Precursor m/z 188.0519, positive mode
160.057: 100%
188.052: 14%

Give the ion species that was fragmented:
[M+H]+
Neutral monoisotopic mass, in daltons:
187.0445
Assigned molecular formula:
C8H7F2NO2
Canonical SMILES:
Cc1cc(C(=O)O)ncc1C(F)F
Instrument:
Orbitrap ID-X
Collision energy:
NCE 30%
